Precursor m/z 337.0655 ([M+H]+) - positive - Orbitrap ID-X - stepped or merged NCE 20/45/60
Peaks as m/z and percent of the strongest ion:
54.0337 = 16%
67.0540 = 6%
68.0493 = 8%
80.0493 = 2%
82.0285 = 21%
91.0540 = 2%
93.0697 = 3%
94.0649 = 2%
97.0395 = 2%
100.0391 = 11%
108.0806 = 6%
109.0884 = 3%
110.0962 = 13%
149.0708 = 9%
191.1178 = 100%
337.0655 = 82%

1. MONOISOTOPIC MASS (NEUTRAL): 336.0586
2. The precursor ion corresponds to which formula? C14H18BrN4O+
3. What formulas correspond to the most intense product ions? 191.1178 C11H15N2O+, 149.0708 C8H9N2O+, 110.0962 C7H12N+, 82.0285 C4H4NO+, 54.0337 C3H4N+
4. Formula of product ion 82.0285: C4H4NO+
5. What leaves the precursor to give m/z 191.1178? C3H3BrN2
6. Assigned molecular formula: C14H17BrN4O
7. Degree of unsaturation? 8
8. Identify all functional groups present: tertiary amine; piperidine; pyrrolidine; pyrazole; aryl bromide
9. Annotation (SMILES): Brc1cnn(C2CC3CCC(C2)N3Cc2cocn2)c1
